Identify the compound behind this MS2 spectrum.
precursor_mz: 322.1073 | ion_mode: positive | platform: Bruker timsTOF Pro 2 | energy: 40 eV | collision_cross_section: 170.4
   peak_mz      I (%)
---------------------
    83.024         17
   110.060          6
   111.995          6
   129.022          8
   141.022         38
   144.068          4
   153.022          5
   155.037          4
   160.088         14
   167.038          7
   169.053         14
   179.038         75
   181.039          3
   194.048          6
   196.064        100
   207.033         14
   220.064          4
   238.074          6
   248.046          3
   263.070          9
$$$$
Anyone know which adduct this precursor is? [M+H]+
From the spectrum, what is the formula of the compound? C14H16ClN5O2
Candidate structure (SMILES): CC(=O)NC1(c2nc(C)no2)CCN(c2ncccc2Cl)C1
